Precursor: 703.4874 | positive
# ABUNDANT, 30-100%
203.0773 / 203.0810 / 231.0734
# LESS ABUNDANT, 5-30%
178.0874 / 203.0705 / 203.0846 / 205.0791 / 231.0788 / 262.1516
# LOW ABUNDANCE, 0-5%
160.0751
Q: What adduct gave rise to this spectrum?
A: [2M+Na]+
Q: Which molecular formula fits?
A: C17H32N4O3
Q: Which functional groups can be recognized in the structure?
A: amide; imide; secondary amine; urea
Q: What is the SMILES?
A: CCCNC(=O)NC(=O)CNC1(C(=O)N(CC)CC)CCCCC1
Q: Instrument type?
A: Bruker timsTOF Pro 2
Q: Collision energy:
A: 60 eV
Q: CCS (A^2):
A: 269.4
